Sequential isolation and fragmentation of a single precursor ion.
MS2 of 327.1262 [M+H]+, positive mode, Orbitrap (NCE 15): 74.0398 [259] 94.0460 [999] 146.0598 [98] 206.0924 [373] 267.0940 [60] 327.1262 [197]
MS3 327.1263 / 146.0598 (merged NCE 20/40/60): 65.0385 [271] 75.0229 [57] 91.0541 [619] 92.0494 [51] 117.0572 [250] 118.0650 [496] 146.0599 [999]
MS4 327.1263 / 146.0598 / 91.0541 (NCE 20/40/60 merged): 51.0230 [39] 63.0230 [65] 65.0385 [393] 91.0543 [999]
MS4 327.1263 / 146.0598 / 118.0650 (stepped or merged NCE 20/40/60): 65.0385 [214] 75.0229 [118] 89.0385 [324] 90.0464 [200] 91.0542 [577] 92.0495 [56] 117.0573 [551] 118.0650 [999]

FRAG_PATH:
C14H17F2N4O3+, minus C5H9F2N3O2 gives C9H8NO+, minus C2HNO gives C7H7+
C14H17F2N4O3+, minus C5H9F2N3O2 gives C9H8NO+, minus CO gives C8H8N+
{"formula": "C14H16F2N4O3", "smiles": "NC(CC(F)F)C(=O)Nc1ccc(C2CC(=O)NC(=O)N2)cc1"}
